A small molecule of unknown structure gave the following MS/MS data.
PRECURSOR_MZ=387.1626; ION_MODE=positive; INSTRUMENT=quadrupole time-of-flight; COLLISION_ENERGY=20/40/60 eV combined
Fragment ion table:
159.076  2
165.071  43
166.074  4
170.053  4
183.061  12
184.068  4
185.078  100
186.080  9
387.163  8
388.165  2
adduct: [M+H]+
precursor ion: C23H20FN4O+
formula: C23H19FN4O
groups: amide; benzene ring; aryl fluoride
smiles: c1cc(F)ccc1C(NC(=O)c1ccc(-c2ncn(C)n2)cc1)c1ccccc1
